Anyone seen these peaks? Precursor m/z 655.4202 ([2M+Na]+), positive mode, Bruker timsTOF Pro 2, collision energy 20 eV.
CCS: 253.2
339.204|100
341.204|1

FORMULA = C19H28N2O2
FRAGMENTS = 339.204 C19H28N2NaO2+
